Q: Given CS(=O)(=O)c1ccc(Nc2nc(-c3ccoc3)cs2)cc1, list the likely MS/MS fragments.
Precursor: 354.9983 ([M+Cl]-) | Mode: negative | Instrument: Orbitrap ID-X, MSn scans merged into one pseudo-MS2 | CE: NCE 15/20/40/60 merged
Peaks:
116.0382|258  122.0071|42(C6H4NS-)  132.0330|152  164.0049|26(C7H4N2OS-)  179.9998|65  195.0231|522  212.0414|55(C12H8N2S-)  240.0361|451(C13H8N2OS-)  243.0229|49  256.0309|79  319.0216|999(C14H11N2O3S2-)
